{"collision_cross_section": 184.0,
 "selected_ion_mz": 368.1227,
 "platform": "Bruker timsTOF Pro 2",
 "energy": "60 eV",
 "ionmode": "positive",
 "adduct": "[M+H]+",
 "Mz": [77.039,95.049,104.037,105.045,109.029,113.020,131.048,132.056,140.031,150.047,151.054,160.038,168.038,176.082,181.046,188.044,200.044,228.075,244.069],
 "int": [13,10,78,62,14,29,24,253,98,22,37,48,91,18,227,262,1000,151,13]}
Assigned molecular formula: C17H16F3N3O3
Proposed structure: COc1ccc(OCC(O)Cn2nc(C(F)(F)F)c3cnccc32)cc1
